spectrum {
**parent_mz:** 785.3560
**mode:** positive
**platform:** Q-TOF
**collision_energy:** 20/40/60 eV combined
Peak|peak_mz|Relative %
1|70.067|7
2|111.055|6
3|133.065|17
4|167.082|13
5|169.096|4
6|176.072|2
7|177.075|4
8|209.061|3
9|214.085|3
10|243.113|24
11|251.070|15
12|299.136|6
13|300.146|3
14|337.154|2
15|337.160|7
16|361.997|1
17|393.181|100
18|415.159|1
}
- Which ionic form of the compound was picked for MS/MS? [2M+H]+
- Give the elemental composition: C23H24N2O4
- Which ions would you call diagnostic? 70.067 = pyrrolinium (proline/pyrrolidine immonium)
- What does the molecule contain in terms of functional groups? amide, benzene ring, pyrrolidine, furan
- Which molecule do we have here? 3-(phenoxymethyl)-N-(1-propanoylpyrrolidin-3-yl)-1-benzofuran-2-carboxamide
- Deduced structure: CCC(=O)N1CCC(NC(=O)c2oc3ccccc3c2COc2ccccc2)C1
